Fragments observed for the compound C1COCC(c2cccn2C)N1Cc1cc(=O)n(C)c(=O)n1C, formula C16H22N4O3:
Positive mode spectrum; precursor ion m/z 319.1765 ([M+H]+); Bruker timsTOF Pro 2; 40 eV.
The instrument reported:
minor [up to 5%] at m/z 81.0577	153.0665	80.0494	96.0442	83.0491	196.1098.
intermediate [5 to 30%] at m/z 94.0654	139.0872	224.1038	82.0651	108.0813	167.0819	106.0654.
dominant [over 30%] at m/z 124.0761	125.0716	96.0811.
CCS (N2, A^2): 170.6
